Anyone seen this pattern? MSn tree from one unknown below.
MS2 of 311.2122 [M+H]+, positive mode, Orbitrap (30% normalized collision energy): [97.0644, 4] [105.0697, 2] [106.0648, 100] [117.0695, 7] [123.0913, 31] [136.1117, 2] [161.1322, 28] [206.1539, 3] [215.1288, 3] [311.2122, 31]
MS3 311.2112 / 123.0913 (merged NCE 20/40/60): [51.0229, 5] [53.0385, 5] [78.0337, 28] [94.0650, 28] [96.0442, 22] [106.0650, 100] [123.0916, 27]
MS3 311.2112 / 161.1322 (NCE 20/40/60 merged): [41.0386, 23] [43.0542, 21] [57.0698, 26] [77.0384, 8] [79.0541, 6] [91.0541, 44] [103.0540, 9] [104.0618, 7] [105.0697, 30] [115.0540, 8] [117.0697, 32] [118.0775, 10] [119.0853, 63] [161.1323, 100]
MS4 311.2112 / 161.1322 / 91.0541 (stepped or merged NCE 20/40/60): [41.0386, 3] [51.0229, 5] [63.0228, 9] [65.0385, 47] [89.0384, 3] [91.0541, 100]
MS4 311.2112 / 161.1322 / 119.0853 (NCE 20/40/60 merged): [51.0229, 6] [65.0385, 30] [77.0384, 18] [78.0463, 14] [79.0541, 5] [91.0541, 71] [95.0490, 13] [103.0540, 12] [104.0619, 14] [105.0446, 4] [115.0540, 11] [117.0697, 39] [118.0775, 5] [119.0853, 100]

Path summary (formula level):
C20H27N2O+, minus C13H16O gives C7H11N2+
C20H27N2O+, minus C8H10N2O gives C12H17+, minus C5H10 gives C7H7+
C20H27N2O+, minus C8H10N2O gives C12H17+, minus C3H6 gives C9H11+
Formula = C20H26N2O
Smiles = CC(C)Cc1ccc(C(C)C(=O)NCCc2ccccn2)cc1
